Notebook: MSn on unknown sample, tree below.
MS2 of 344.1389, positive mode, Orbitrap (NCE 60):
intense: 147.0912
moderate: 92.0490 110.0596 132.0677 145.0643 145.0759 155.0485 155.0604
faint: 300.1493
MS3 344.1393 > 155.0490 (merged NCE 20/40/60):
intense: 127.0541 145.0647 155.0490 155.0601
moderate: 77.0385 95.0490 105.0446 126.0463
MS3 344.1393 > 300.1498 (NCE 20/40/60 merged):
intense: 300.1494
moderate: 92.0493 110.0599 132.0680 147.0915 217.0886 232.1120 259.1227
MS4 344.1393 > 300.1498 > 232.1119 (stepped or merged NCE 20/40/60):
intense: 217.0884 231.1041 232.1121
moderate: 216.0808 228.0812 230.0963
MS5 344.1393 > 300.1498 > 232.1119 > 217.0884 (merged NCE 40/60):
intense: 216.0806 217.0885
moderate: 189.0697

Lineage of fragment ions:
C21H18N3O2+ -(C10H11N3O)-> C11H7O+
C21H18N3O2+ -(CO2)-> C20H18N3+
Adduct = [M+H]+
Formula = C21H17N3O2
Smiles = Cc1nc2cccc(C)n2c(=O)c1NC(=O)c1ccc2ccccc2c1
